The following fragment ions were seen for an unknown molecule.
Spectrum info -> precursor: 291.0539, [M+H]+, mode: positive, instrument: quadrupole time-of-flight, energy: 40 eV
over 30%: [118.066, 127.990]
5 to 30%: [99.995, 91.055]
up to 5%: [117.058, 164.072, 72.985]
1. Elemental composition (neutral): C14H11ClN2O3
2. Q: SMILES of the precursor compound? c1cccc2c1N(C(=O)c1cc(Cl)c[nH]1)CC2C(=O)O
